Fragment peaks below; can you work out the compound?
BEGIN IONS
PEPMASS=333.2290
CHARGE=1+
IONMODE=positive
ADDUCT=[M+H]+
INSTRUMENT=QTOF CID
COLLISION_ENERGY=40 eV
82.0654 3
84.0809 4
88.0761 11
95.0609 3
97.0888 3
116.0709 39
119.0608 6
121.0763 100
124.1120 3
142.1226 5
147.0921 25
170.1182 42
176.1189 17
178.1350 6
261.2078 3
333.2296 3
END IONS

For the [M+H]+ case the neutral comes to 333.2290 - 1.0073 = 332.2217 Da.
15 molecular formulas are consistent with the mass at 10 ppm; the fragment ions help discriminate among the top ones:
C11H28N10S -0.6 ppm, 61%
C18H28N4O2 +1.5 ppm, 100%
C11H25FN10O +6.1 ppm, 52%
C14H24N10 +9.6 ppm, 63%
Alternative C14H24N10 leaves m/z 170.1182 unexplained; C18H28N4O2 annotates it as C9H16NO2+.
Best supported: C18H28N4O2, mass error +1.5 ppm, RDBE 7.
Identify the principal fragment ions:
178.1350 C10H16N3+, loss of C8H13NO2
176.1189 C10H14N3+, loss of C8H15NO2
170.1182 C9H16NO2+, loss of C9H13N3
147.0921 C9H11N2+, loss of C9H18N2O2
121.0763 C7H9N2+, loss of C11H20N2O2
116.0709 C5H10NO2+, loss of C13H19N3
88.0761 C4H10NO+, loss of C14H19N3O
The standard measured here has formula C18H28N4O2 and structure c1cccnc1N1CCN(CC2CCCN(C(C)C(=O)O)C2)CC1.
